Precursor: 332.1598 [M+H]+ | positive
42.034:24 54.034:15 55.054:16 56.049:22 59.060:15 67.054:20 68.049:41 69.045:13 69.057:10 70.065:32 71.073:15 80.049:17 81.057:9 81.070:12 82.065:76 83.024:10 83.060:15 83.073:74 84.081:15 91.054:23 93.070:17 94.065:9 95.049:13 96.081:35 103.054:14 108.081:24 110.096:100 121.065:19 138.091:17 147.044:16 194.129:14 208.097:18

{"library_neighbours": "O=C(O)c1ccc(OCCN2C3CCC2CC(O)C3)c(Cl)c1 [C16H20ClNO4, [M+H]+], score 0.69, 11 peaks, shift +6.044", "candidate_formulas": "C14H25ClF3NO2 (-0.2 ppm), C13H25F3NO3P (+0.3 ppm), C15H23F2N3OS (-1.4 ppm), C17H21N3O4 (-2.1 ppm), C10H18FN9O3 (+2.6 ppm); 20 CHNOPSFCl formulas within 5 ppm", "formula": "C17H21N3O4", "rdbe": "9", "smiles": "Cc1noc(C2CCCN(CCOc3cccc(C(=O)O)c3)C2)n1", "instrument": "Orbitrap ID-X", "collision_energy": "60% (normalized)"}
